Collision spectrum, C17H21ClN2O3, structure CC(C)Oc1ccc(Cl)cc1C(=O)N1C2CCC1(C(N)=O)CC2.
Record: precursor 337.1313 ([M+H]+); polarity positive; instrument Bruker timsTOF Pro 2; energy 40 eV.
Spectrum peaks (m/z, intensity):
- 30-100%: 154.9901
- 5-30%: 96.0817 126.9956 179.0267 197.0372
- 0-5%: 99.0007
Ion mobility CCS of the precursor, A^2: 176.6
